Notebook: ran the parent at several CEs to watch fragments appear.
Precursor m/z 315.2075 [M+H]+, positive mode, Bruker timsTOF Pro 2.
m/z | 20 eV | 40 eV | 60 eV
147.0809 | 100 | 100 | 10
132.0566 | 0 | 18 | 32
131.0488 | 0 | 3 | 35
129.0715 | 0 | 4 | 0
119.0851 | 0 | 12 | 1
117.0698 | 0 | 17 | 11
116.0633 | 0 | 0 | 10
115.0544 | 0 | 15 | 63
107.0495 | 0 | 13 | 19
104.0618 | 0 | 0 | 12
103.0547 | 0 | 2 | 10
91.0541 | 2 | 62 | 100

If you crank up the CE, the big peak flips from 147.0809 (C10H11O+) to 91.0541 (C7H7+).
FRAGMENTS: 147.0809 C10H11O+; 132.0566 C9H8O+; 131.0488 C9H7O+; 119.0851 C9H11+; 117.0698 C9H9+; 116.0633 C9H8+; 115.0544 C9H7+; 107.0495 C7H7O+
FORMULA: C19H26N2O2
SMILES: COc1ccccc1C=CCN1CCCN(C(=O)C2CC2)CC1
NAME: 1-cyclopropanecarbonyl-4-[3-(2-methoxyphenyl)prop-2-en-1-yl]-1,4-diazepane
